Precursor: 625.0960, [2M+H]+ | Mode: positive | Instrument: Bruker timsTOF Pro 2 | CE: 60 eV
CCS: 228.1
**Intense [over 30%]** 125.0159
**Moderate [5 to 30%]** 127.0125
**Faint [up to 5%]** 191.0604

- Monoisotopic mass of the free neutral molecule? 312.0448
- Empirical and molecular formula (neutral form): C12H13ClN4O2S
- DBE: 8
- SMILES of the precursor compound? n1cn(CC(=O)NCc2ccc(Cl)cc2)c(S(C)=O)n1
- Name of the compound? N-[(4-chlorophenyl)methyl]-2-(3-methanesulfinyl-4H-1,2,4-triazol-4-yl)acetamide
